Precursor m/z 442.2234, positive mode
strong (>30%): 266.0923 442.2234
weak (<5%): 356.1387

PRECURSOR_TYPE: [M+H]+. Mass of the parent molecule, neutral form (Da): 441.2165. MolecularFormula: C26H27N5O2. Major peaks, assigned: 356.1387 C22H18N3O2+, 266.0923 C15H12N3O2+. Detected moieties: amide; methoxy; tertiary amine; benzene ring; piperazine; pyrazole. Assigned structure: COc1ccc(-n2ncc(C(=O)N3CCN(Cc4ccccc4)CC3)c2-n2cccc2)cc1. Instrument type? Orbitrap ID-X. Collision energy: 20% (normalized).
